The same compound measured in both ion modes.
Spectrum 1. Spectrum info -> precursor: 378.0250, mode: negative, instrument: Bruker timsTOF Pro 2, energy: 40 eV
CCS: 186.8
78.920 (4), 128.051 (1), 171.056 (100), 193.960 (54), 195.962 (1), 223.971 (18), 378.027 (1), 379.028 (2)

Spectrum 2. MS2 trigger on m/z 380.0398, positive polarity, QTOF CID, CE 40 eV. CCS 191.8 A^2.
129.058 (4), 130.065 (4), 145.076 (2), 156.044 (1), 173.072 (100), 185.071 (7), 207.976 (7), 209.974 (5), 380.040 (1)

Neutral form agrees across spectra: 379.0323 from 378.0250 as [M-H]-, 379.0325 from 380.0398 as [M+H]+.
Formula	C19H14BrN3O
Fragments	from the [M-H]- precursor, 193.960 C8H5BrN-, 171.056 C10H7N2O-, 78.920 Br-
Smiles	O=C(NCc1cc2cc(Br)ccc2[nH]1)c1ccc2ncccc2c1
